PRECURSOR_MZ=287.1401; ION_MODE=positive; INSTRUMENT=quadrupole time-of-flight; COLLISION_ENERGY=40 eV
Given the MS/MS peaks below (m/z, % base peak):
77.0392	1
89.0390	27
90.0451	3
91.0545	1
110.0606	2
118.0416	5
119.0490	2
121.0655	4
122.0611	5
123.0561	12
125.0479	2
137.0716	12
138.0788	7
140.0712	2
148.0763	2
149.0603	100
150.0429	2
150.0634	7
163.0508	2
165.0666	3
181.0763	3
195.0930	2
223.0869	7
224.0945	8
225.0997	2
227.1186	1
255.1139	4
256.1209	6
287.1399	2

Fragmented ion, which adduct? [M+H]+. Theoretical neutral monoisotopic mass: 286.1317. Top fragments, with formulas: 149.0603 C9H9O2+; 123.0561 C6H7N2O+; 89.0390 C7H5+. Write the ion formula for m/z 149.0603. C9H9O2+. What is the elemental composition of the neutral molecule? C16H18N2O3. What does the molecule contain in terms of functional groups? amide; methoxy; benzene ring; pyridine. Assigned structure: COc1ccc(NC(=O)c2ccc(COC)cc2)c(C)n1. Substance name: N-(6-methoxy-2-methylpyridin-3-yl)-4-(methoxymethyl)benzamide.
